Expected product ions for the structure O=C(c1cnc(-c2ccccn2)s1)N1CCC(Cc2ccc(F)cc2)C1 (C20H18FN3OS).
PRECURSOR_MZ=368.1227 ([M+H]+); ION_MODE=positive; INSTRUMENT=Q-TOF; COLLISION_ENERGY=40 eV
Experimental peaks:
105.045(13) 109.045(40)[C7H6F+] 122.006(10) 135.061(12)[C9H8F+] 161.017(42)[C8H5N2S+] 161.077(3)[C11H10F+] 163.033(12)[C8H7N2S+] 163.092(10)[C11H12F+] 176.041(2)[C9H8N2S+] 178.103(5)[C11H13FN+] 189.012(91)[C9H5N2OS+] 191.020(12) 218.039(25)[C10H8N3OS+] 230.098(3) 258.071(4) 368.123(100)[C20H19FN3OS+]
Ion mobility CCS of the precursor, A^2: 186.3
